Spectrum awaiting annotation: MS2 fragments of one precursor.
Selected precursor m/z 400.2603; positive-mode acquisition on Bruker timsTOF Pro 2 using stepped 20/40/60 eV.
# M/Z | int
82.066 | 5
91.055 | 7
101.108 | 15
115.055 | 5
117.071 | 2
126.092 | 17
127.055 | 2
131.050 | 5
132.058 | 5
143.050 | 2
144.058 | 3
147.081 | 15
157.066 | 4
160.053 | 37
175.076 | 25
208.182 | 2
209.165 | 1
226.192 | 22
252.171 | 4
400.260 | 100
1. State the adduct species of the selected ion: [M+H]+
2. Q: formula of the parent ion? C23H34N3O3+
3. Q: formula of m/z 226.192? C12H24N3O+
4. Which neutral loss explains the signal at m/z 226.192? C11H10O2
5. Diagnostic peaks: 91.055 = benzyl/tropylium
6. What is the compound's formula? C23H33N3O3
7. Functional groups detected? amide; methoxy; tertiary amine; benzene ring; piperidine; piperazine
8. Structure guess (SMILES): C1CN(C(=O)CC2CCN(C(=O)C3CC3c3ccccc3OC)CC2)CCN1C
